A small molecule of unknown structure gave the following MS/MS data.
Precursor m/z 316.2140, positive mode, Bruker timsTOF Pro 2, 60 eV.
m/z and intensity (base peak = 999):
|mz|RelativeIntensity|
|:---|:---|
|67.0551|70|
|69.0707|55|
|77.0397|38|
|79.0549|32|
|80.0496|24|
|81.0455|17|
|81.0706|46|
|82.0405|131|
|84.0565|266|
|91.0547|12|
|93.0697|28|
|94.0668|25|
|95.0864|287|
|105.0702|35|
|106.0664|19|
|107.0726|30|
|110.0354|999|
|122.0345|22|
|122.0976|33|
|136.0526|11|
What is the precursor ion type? [M+H]+
neutral_monoisotopic_mass: 315.2059
Precursor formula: C17H26N5O+
For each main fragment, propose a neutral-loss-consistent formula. 110.0354 C4H4N3O+; 95.0864 C7H11+; 84.0565 C3H6N3+; 82.0405 C3H4N3+; 67.0551 C5H7+
Formula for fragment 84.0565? C3H6N3+
How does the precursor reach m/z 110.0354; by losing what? C13H22N2
What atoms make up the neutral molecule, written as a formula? C17H25N5O
Note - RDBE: 8
Present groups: nitrile, urea, pyrazole
Structure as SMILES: CC(C1CC1)n1cc(NC(=O)NCC2CCC(C#N)CC2)cn1
